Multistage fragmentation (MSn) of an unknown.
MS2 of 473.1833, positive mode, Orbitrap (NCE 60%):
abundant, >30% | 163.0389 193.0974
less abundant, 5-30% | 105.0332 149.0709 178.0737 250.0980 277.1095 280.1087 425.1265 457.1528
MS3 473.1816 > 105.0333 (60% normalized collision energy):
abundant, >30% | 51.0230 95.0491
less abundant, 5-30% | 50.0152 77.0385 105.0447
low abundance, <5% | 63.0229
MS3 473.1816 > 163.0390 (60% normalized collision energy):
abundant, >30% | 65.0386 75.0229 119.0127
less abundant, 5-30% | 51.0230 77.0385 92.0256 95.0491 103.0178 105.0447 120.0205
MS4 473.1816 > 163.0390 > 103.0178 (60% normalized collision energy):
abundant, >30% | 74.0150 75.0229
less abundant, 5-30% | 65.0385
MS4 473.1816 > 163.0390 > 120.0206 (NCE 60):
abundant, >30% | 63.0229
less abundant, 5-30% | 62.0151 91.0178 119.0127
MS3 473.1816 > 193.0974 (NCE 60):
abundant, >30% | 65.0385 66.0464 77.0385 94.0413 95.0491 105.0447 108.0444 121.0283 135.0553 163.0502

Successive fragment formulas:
C26H25N4O5+ -(C19H20N4O4)-> C7H5O+
C26H25N4O5+ -(C17H18N4O2)-> C9H7O3+ -(C2H4O2)-> C7H3O+
C26H25N4O5+ -(C17H18N4O2)-> C9H7O3+ -(C2H3O)-> C7H4O2+
{"adduct": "[M+H]+", "formula": "C26H24N4O5", "smiles": "CNc1nc(-c2cccc(NC(=O)c3ccc(C(=O)OC)cc3)c2)c2cc(OC)c(OC)cc2n1", "name": "Lotamilast"}
